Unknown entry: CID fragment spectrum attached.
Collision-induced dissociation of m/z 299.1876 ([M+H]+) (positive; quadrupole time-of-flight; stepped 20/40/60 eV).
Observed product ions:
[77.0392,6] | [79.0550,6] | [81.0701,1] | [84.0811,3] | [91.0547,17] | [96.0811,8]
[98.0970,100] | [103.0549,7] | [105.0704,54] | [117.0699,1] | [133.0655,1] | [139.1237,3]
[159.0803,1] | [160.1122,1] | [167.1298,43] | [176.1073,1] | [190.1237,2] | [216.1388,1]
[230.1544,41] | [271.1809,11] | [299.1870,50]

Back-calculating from [M+H]+, 299.1876 - 1.0073 yields a neutral mass of 298.1803 Da.
Accurate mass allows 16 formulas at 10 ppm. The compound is C17H22N4O (+3.2 ppm, 9 rings plus double bonds).
Sub-formulas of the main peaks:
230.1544 C15H20NO+, loss of C2H3N3
167.1298 C8H15N4+, loss of C9H8O
105.0704 C8H9+, loss of C9H14N4O
103.0549 C8H7+, loss of C9H16N4O
98.0970 C6H12N+, loss of C11H11N3O
96.0811 C6H10N+, loss of C11H13N3O
91.0547 C7H7+, loss of C10H16N4O; benzyl/tropylium
Substructure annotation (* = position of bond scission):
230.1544 *CC1CCCN(C(=O)CCc2ccccc2)C1
167.1298 *N1CCCC(Cn2ccnn2)C1
105.0704 *CCc1ccccc1
103.0549 *CCc1ccccc1
So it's O=C(CCc1ccccc1)N1CCCC(Cn2ccnn2)C1, which fits C17H22N4O.
